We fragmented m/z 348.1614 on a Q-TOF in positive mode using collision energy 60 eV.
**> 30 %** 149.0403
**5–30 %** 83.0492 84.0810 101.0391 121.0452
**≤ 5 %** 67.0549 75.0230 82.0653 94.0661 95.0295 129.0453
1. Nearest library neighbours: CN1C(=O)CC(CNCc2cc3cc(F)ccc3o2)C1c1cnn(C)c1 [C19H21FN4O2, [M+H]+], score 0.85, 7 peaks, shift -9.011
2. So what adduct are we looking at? [M+H]+
3. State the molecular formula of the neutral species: C19H22FNO4
4. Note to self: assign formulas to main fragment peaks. 149.0403 C9H6FO+; 101.0391 C8H5+; 83.0492 C5H7O+
5. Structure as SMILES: CC1(C)CN(C(=O)Cc2coc3cc(F)ccc23)CC2(CCOC2)O1
6. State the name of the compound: 1-{7,7-dimethyl-2,6-dioxa-9-azaspiro[4.5]decan-9-yl}-2-(6-fluoro-1-benzofuran-3-yl)ethan-1-one
